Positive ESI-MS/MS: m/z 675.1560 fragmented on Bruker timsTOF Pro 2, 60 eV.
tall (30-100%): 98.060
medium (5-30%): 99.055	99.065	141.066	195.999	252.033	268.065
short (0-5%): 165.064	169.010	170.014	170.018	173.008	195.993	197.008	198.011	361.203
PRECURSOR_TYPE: [2M+H]+. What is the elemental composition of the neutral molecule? C14H13ClFN5O2. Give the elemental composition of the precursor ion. C28H27Cl2F2N10O4+. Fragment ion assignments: 141.066 C6H9N2O2+, 99.055 C4H7N2O+, 98.060 C5H8NO+. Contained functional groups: amide, lactam, benzene ring, aryl fluoride, aryl chloride. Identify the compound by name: 1-(3-chloro-2-fluorophenyl)-N-(1-methyl-5-oxopyrrolidin-3-yl)-1H-1,2,3-triazole-4-carboxamide. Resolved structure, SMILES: CN1CC(NC(=O)c2cn(-c3cccc(Cl)c3F)nn2)CC1=O.
